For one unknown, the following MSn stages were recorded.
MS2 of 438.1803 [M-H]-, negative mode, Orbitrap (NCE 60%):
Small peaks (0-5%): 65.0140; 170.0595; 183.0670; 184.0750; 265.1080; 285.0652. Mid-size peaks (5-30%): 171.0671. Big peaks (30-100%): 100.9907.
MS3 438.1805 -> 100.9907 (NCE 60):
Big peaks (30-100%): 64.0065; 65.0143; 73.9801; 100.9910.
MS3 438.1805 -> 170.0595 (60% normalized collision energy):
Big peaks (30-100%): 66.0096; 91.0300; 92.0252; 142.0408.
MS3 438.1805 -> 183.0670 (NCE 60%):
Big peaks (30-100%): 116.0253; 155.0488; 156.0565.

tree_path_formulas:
C22H25ClN7O- -(C19H23N5O)-> C3H2ClN2-
C22H25ClN7O- -(C13H19ClN3O)-> C9H6N4-
C22H25ClN7O- -(C12H18ClN3O)-> C10H7N4-
Formula: C22H26ClN7O
Smiles: O=C(C1CCCN(c2ccc3[nH]c(C4(n5cc(Cl)cn5)CC4)nc3n2)C1)N1CCCC1
